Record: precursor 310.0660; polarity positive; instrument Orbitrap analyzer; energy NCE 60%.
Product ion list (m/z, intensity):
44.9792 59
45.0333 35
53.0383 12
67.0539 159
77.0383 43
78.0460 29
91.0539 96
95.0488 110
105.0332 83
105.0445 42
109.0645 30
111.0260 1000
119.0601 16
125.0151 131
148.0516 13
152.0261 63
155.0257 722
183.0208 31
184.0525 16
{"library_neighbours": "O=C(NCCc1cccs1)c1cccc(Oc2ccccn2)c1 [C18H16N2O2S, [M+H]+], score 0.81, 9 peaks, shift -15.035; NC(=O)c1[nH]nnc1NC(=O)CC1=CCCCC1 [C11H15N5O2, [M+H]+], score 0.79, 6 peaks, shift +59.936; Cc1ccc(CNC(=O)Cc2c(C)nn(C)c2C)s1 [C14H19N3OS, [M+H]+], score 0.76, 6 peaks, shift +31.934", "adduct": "[M+H]+", "neutral_mass": "309.0590", "formula": "C15H16ClNO2S", "rdbe": "8", "smiles": "s1cccc1CCNC(C(=O)OC)c1ccccc1Cl"}
